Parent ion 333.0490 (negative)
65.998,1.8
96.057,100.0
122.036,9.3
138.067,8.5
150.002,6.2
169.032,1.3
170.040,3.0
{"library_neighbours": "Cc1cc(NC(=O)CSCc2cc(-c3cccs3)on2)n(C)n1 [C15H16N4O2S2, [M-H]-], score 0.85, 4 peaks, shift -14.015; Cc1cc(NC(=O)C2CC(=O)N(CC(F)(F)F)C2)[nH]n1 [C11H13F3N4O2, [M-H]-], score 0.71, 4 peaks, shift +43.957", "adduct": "[M-H]-", "formula": "C14H14N4O2S2", "precursor_ion": "C14H13N4O2S2-", "fragments": "138.067 C6H8N3O-, 122.036 C5H4N3O-, 96.057 C4H6N3-", "rdbe": "10", "smiles": "[nH]1nc(C)cc1NC(=O)CSCc1cc(-c2cccs2)on1", "instrument": "Bruker timsTOF Pro 2", "collision_energy": "40 eV", "ccs": "173.2"}
